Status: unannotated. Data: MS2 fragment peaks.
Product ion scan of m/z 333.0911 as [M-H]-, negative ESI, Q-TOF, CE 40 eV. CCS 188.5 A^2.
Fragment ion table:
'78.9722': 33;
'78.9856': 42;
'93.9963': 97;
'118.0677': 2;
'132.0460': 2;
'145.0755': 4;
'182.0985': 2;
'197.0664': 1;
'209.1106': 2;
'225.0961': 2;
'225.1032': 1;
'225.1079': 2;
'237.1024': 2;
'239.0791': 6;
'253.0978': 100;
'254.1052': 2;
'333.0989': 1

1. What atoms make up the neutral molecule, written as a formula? C16H18N2O4S
2. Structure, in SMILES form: Cc1occc1C(=O)Nc1cccc2c1CCN(S(C)(=O)=O)C2
